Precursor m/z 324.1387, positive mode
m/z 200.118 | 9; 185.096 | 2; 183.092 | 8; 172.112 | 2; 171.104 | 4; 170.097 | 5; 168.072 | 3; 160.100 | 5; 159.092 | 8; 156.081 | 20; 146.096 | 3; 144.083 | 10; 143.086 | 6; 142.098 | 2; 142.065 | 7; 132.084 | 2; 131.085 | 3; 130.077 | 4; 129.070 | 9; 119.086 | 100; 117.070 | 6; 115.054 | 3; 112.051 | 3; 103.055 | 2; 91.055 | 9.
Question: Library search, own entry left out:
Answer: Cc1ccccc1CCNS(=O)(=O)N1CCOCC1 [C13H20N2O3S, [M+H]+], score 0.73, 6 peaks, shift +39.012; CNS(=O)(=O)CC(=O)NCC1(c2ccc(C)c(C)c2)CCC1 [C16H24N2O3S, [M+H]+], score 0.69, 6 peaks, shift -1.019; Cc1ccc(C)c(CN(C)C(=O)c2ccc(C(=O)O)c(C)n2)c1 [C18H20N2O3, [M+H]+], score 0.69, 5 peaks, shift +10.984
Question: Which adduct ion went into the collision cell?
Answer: [M+H]+
Question: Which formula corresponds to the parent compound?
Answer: C15H21N3O3S
Question: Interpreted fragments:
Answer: 119.086 C9H11+; 117.070 C9H9+; 112.051 C4H6N3O+; 91.055 C7H7+
Question: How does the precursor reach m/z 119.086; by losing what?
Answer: C6H11N3O3S
Question: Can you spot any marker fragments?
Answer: 91.055 = benzyl/tropylium
Question: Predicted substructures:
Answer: sulfone; alcohol; benzene ring
Question: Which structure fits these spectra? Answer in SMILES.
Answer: n1nc(CO)n(CCC)c1S(=O)(=O)Cc1c(C)cccc1C
Question: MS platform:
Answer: Bruker timsTOF Pro 2
Question: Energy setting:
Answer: 40 eV
Question: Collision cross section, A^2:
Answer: 171.0
